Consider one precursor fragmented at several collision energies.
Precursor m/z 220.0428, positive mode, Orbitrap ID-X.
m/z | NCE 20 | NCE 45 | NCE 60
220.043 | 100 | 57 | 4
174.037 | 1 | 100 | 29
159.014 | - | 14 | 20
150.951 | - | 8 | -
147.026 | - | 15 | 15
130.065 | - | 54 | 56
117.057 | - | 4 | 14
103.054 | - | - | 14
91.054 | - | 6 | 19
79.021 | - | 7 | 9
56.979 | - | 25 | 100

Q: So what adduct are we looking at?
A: [M+H]+
Q: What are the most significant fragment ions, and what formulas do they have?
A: 174.037 C10H8NS+; 159.014 C9H5NS+; 91.054 C7H7+
Q: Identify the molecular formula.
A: C11H9NO2S
Q: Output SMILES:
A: n1c(C(=O)O)csc1-c1ccc(C)cc1
